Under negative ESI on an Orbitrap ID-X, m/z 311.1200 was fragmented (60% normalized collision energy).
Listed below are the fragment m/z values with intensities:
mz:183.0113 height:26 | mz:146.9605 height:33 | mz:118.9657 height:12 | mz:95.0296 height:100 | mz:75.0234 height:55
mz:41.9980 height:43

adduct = [M-H]-
precursor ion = C18H16FN2O2-
fragments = 95.0296 C6H4F-; 75.0234 C6H3-; 41.9980 CNO-
formula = C18H17FN2O2
rdbe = 11
smiles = O=C(NCC1CC(=O)N(c2ccccc2)C1)c1ccccc1F
